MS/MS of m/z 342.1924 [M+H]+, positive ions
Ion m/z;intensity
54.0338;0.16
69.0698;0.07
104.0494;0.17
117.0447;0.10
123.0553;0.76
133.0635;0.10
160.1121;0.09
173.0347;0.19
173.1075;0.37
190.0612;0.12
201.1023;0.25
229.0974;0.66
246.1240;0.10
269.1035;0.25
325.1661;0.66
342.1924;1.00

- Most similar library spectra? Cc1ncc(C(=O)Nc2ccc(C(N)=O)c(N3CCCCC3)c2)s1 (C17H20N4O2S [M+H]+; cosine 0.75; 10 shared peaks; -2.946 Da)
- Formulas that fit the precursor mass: C18H23N5O2 (-0.2 ppm), C14H28FNO7 (+0.4 ppm), C13H24ClN9 (+2.4 ppm); 16 CHNOPSFCl formulas within 5 ppm
- Elemental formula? C18H23N5O2
- Ring/double-bond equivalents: 10
- Molecular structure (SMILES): Cc1cc(C(=O)Nc2ccc(C(N)=O)c(N3CCCCC3)c2)n(C)n1
- Which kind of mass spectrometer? Orbitrap ID-X, MSn scans merged into one pseudo-MS2
- Collision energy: stepped or merged NCE 20/30/40/45/60
